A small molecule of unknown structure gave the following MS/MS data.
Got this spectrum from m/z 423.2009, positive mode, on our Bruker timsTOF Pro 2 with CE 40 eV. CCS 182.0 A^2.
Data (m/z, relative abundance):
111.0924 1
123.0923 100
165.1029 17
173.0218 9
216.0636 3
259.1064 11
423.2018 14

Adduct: [M+H]+. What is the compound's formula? C21H25F3N4O2. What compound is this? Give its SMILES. n1c(C)c(CCC(=O)N2CCN(C(=O)c3cccc(C(F)(F)F)c3)CC2)c(C)n1C.
